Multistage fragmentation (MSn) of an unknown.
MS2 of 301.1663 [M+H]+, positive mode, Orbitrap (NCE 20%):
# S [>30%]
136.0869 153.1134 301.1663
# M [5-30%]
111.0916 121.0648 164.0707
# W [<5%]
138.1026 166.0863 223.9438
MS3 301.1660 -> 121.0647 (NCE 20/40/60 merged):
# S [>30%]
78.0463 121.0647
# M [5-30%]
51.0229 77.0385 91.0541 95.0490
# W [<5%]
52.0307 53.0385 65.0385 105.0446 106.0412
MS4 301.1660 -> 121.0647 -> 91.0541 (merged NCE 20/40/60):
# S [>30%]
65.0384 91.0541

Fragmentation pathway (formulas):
C16H21N4O2+ -(C8H12N4O)-> C8H9O+ -(CH2O)-> C7H7+
Which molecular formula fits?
C16H20N4O2
Identify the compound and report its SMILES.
CCn1ncc(C=NNC(=O)Cc2ccc(OC)cc2)c1C
